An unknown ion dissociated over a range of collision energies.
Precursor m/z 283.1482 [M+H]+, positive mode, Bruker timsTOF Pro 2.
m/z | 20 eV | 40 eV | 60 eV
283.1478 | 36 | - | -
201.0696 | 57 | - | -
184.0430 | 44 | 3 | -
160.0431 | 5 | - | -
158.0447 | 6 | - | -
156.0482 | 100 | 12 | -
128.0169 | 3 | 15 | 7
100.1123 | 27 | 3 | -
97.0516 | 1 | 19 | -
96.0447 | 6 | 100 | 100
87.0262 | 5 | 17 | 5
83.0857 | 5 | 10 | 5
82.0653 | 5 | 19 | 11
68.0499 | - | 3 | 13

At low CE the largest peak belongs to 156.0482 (C7H10NOS+); by high CE, 96.0447 (C5H6NO+) is largest.
Base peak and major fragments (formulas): 201.0696 C8H13N2O2S+, 184.0430 C8H10NO2S+, 156.0482 C7H10NOS+, 128.0169 C5H6NOS+, 100.1123 C6H14N+, 96.0447 C5H6NO+, 87.0262 C4H7S+, 83.0857 C6H11+. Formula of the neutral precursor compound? C14H22N2O2S. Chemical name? N-cyclohexyl-2-{[(3-methyl-1,2-oxazol-5-yl)methyl]sulfanyl}propanamide. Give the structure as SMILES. Cc1cc(CSC(C)C(=O)NC2CCCCC2)on1.
